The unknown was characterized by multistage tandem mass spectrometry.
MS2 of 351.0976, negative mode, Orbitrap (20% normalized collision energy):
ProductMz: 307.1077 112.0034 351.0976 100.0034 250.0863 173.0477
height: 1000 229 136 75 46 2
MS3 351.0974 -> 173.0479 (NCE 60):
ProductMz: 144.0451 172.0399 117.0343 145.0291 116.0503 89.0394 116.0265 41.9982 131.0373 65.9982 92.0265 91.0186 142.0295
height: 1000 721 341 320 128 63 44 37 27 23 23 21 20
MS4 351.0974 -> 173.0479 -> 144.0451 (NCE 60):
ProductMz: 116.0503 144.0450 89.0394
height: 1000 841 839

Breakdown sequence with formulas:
C19H15N2O5- -(C9H8NO3)-> C10H7NO2- -(CHO)-> C9H6NO-
adduct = [M-H]-
formula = C19H16N2O5
name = Roxadustat
smiles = Cc1nc(C(=O)NCC(=O)O)c(O)c2ccc(Oc3ccccc3)cc12
